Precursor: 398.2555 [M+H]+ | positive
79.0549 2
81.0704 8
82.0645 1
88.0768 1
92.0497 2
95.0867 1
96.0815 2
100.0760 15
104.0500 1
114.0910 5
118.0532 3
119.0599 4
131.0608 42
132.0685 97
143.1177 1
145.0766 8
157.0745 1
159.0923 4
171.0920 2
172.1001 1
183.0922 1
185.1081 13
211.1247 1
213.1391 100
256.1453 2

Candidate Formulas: C22H31N5O2 (+1.1 ppm), C19H37F2NO3S (+5.0 ppm), C15H36FN7S2 (+6.2 ppm), C17H29F2N9 (-8.0 ppm); 34 CHNOPSFCl formulas within 10 ppm
Formula: C22H31N5O2
Smiles: O=C(NC(c1nc2ccccc2[nH]1)C1CCCCC1)N1CC(N2CCC(O)C2)C1
Instrument: Bruker timsTOF Pro 2
Collision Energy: 60 eV
Ccs: 206.1
